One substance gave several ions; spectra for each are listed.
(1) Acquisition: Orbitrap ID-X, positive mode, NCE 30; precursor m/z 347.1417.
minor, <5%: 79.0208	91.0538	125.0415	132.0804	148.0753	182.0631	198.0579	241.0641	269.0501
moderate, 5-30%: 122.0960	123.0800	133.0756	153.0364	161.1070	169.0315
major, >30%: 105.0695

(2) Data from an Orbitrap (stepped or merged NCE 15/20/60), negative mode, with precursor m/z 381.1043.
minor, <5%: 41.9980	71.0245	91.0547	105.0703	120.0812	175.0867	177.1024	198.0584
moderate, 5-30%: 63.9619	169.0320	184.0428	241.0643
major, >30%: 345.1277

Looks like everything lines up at 346.1344 from 347.1417 as [M+H]+, 346.1349 from 381.1043 as [M+Cl]- neutral.
- Give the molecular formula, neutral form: C18H22N2O3S
- Which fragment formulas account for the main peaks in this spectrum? from the [M+Cl]- precursor, 345.1277 C18H21N2O3S-; 184.0428 C8H10NO2S-; 169.0320 C8H9O2S-; 63.9619 O2S-
- SMILES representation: Cc1ccc(C)c(S(=O)(=O)NCC(=O)NCCc2ccccc2)c1
